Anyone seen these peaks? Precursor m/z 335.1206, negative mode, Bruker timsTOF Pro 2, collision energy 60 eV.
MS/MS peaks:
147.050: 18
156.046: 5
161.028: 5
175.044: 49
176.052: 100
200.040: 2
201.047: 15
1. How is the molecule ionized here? [M-H]-
2. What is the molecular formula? C20H17FN2O2
3. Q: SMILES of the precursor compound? c1ccc2c(c1)CCC2NC(=O)c1c[nH]c2c(C)cc(F)cc2c1=O
